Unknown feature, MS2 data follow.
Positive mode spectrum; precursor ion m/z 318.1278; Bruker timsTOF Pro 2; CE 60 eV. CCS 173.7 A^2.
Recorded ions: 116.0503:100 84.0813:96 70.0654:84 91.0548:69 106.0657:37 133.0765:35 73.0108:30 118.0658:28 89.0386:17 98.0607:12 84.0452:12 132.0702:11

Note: [M+H]+ assumed; M = 318.1278 - 1.0073 = 317.1205 Da.
The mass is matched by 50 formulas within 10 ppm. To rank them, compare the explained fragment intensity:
C13H20FN3O3S -1.3 ppm, 100%
C16H19N3O2S +2.3 ppm, 100%
C14H24NO3PS -2.9 ppm, 100%
C9H16FN9OS +7.2 ppm, 100%
C9H19N9S2 +0.1 ppm, 95%
Rather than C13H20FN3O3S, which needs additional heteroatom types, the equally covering C16H19N3O2S is selected (+2.3 ppm, RDBE 9).
Working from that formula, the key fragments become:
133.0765 C8H9N2+, loss of C8H11NO2S
98.0607 C5H8NO+, loss of C11H12N2OS
91.0548 C7H7+, loss of C9H13N3O2S
89.0386 C7H5+, loss of C9H15N3O2S
84.0813 C5H10N+, loss of C11H10N2O2S
73.0108 C3H5S+, loss of C13H15N3O2
70.0654 C4H8N+, loss of C12H12N2O2S
Identity: 2-({[3-(2-methylphenyl)-1,2,4-oxadiazol-5-yl]methyl}sulfanyl)-N-(prop-2-en-1-yl)propanamide, C16H19N3O2S, structure C=CCNC(=O)C(C)SCc1nc(-c2ccccc2C)no1.
